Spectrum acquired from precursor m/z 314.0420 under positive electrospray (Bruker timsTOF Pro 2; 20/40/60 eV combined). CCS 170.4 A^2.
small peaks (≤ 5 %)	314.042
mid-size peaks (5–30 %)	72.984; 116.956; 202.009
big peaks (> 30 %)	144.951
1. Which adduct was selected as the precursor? [M+H]+
2. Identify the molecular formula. C14H13ClFNO2S
3. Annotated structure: CC(COc1cccc(F)c1)NC(=O)c1ccc(Cl)s1
